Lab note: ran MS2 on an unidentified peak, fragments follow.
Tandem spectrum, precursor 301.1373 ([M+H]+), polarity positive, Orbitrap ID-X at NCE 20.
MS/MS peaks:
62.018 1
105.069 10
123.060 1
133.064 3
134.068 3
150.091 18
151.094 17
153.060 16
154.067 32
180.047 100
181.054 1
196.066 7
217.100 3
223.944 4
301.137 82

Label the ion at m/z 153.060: C8H11NS+
Going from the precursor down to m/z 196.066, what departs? C8H9
Which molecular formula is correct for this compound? C17H20N2OS
Structure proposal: Cc1ccc(CNC(=O)c2cc3c(s2)N(C)CCC3)cc1
Name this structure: 7-METHYL-N-[(4-METHYLPHENYL)METHYL]-4H,5H,6H,7H-THIENO[2,3-B]PYRIDINE-2-CARBOXAMIDE
